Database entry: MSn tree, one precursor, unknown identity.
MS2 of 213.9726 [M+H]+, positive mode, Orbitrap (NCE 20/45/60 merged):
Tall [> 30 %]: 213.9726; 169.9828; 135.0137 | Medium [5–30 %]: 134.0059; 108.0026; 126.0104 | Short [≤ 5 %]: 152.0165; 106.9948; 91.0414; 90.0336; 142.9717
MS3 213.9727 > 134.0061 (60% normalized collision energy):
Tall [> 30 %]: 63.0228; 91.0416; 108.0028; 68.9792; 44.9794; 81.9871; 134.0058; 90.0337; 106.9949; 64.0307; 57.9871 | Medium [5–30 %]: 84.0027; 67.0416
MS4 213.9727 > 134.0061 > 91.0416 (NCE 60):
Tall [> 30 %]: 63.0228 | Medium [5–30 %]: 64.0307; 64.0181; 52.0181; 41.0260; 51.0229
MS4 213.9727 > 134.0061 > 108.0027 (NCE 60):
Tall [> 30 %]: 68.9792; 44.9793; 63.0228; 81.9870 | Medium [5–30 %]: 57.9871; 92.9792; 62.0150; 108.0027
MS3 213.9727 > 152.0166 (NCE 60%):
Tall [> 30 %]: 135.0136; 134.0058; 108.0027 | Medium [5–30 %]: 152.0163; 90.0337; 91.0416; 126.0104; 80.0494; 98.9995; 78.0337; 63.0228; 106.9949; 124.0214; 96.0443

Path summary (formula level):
C8H5ClNO2S+ -(CHClO2)-> C7H4NS+ -(CN)-> C6H4S+
1. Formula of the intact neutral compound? C8H4ClNO2S
2. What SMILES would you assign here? c1(C(=O)O)sc2ncccc2c1Cl
